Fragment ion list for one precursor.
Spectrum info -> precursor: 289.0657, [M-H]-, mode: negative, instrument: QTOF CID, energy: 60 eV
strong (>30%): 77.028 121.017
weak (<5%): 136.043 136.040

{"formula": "C14H14N2O3S", "smiles": "c1sccc1CCNC(=O)c1cncc(C(=O)OC)c1"}
